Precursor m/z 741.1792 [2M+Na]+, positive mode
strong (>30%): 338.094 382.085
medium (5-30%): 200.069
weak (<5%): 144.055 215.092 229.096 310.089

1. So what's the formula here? C17H17N3O4S
2. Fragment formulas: 200.069 C10H11NNaO2+
3. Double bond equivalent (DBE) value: 11
4. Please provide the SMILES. COc1ccccc1CN(C)C(=O)Cn1nc(-c2cccs2)oc1=O
5. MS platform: Bruker timsTOF Pro 2
6. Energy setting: 60 eV
7. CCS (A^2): 263.3
